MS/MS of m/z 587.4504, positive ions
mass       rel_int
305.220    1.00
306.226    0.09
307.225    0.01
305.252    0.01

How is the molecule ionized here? [2M+Na]+. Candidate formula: C16H30N2O2. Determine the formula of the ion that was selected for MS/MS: C32H60N4NaO4+. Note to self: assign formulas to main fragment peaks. 305.220 C16H30N2NaO2+. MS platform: Bruker timsTOF Pro 2. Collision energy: 60 eV. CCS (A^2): 248.3.
